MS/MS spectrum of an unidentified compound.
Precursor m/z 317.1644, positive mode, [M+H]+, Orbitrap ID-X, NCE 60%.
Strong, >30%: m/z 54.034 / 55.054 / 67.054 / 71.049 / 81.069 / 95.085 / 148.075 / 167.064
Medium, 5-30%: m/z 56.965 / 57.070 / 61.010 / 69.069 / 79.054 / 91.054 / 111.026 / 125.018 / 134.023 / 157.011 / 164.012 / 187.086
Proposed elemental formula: C13H24N4O3S
Can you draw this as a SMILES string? CCC(CC)C1CC(NS(=O)(=O)c2cn(C)nn2)CCO1
